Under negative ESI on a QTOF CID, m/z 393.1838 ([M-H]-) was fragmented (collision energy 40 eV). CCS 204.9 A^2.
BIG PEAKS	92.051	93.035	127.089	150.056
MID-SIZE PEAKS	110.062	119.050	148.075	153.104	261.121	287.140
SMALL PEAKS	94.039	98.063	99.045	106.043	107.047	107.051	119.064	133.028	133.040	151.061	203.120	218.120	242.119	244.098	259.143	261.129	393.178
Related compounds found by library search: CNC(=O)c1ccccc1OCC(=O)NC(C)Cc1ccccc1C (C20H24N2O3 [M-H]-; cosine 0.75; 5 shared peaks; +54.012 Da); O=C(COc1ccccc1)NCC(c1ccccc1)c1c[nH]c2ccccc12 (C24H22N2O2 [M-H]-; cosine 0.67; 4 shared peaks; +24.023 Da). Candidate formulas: C23H26N2O4 (+4.6 ppm), C18H27ClN6O2 (+6.8 ppm), C16H31FN4O2S2 (+9.7 ppm); 86 CHNOPSFCl formulas within 10 ppm. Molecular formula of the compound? C23H26N2O4. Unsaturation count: 12. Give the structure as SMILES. O=C(NC1COc2ccccc2C1)C1CCN(C(=O)COc2ccccc2)CC1. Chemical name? N-(3,4-dihydro-2H-1-benzopyran-3-yl)-1-(2-phenoxyacetyl)piperidine-4-carboxamide.
